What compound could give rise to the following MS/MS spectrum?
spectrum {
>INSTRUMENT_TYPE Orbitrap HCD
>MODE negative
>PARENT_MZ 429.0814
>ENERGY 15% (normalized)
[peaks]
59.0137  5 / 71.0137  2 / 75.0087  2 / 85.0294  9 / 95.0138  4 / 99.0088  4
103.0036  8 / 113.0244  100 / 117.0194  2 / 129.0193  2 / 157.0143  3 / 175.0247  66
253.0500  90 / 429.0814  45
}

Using [M-H]-, the arithmetic 429.0814 + 1.0073 gives 430.0887 Da for M.
A 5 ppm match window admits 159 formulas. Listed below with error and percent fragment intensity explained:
C22H19FO6S +0.1 ppm, 100%
C10H11F5N10O4 +0.4 ppm, 100%
C20H13F3N4O4 -0.5 ppm, 100%
C14H15FN6O9 +0.5 ppm, 100%
C21H18O10 -3.1 ppm, 100%
Equal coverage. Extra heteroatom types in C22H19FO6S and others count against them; C21H18O10 stands (-3.1 ppm, RDBE 13).
Product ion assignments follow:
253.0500 C15H9O4-, loss of an anhydro-hexuronic acid (C6H8O6)
175.0247 C6H7O6-, loss of C15H10O4; glucuronate minus water
113.0244 C5H5O3-, loss of C16H12O7; hexuronic-acid or hexose ring fragment
103.0036 C3H3O4-, loss of C18H14O6
85.0294 C4H5O2-, loss of C17H12O8
Suggested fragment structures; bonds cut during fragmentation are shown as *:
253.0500 *Oc1cc(O)c2c(=O)cc(-c3ccccc3)oc2c1
175.0247 *C1OC(C(=O)O)C(O)C(O)C1O
103.0036 *OC(C(=O)O)C(*)O
NPClassifier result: Shikimates and Phenylpropanoids; Flavonoids; Flavones
Family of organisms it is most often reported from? Lamiaceae
Output: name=Chrysin 7-glucuronide; formula=C21H18O10; smiles=O=C(O)C1OC(Oc2cc(O)c3c(=O)cc(-c4ccccc4)oc3c2)C(O)C(O)C1O
